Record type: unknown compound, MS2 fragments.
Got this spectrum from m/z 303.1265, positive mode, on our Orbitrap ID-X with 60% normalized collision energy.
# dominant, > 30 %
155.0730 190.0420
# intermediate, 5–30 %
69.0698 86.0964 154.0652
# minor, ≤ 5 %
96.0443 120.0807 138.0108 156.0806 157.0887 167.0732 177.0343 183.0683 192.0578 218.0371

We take [M+H]+, so the intact neutral weighs 303.1265 - 1.0073 = 302.1192 Da.
Of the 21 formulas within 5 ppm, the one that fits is C17H19ClN2O (+2.1 ppm, RDBE 9).
Diagnostic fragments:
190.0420 C11H9ClN+, loss of C6H11NO
155.0730 C11H9N+, loss of C6H11ClNO
154.0652 C11H8N+, loss of C6H12ClNO
86.0964 C5H12N+, loss of C12H8ClNO
69.0698 C5H9+, loss of C12H11ClN2O
Structure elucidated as O=C(Cc1cccn1-c1ccc(Cl)cc1)NC1CCCC1; its formula is C17H19ClN2O.
Caveat: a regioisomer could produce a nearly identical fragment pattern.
